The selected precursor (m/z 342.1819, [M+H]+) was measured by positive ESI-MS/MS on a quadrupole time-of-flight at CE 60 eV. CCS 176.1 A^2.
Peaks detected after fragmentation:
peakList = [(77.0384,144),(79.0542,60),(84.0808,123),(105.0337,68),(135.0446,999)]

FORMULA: C19H23N3O3
NAME: 3-(1,3-dioxaindan-5-yl)-1-{2-[(4-methyl-1H-pyrazol-1-yl)methyl]pyrrolidin-1-yl}propan-1-one
SMILES: c1c(C)cnn1CC1CCCN1C(=O)CCc1ccc2c(c1)OCO2
